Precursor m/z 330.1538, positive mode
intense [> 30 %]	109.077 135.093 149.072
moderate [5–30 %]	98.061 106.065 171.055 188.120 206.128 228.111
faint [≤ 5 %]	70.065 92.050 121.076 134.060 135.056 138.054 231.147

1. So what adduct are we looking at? [M+Na]+
2. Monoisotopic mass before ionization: 307.1644
3. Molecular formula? C14H21N5O3
4. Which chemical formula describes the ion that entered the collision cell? C14H21N5NaO3+
5. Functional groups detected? amide, imide, tertiary amine, urea, pyridine
6. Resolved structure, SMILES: CNC(=O)NC(=O)C(C)N(C)CC(=O)Nc1cccc(C)n1
7. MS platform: Bruker timsTOF Pro 2
8. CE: 40 eV
9. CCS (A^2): 175.1
